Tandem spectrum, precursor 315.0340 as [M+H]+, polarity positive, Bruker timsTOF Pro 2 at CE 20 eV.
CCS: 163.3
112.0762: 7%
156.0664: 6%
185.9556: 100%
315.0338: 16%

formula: C12H15BrN2O3
smiles: Cn1cc(Br)cc1C(=O)N1CCC(C(=O)O)CC1
